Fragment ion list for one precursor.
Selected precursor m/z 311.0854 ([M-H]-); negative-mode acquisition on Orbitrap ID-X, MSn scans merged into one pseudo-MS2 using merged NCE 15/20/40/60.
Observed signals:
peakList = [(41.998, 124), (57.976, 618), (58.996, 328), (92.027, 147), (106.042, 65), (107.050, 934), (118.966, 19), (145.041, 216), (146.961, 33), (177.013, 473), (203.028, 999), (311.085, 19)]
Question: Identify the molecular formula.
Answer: C17H16N2O2S
Question: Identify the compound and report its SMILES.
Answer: Cc1cccc(OCCSc2nc(=O)c3ccccc3[nH]2)c1
